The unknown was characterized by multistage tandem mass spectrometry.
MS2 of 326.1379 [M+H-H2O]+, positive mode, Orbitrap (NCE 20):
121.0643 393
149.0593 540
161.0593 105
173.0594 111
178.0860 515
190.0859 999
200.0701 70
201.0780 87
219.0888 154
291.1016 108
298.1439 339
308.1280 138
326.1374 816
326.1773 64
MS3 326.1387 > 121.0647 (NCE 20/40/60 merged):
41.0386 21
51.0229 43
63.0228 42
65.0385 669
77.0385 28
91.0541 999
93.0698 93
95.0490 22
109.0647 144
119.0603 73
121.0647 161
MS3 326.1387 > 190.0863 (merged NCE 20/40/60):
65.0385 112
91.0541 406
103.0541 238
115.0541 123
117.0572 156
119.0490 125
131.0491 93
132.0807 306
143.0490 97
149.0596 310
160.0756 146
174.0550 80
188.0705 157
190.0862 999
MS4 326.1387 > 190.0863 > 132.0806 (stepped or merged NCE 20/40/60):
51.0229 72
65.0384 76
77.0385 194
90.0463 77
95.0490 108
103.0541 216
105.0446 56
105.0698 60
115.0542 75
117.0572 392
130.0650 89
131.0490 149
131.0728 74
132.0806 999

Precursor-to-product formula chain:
C19H20NO4+ -(C11H11NO3)-> C8H9O+
C19H20NO4+ -(C8H8O2)-> C11H12NO2+ -(C2H2O2)-> C9H10N+
Formula: C19H21NO5
Smiles: c1(C(C)(O)CNC(=O)COc2ccccc2C)ccc2c(c1)OCO2
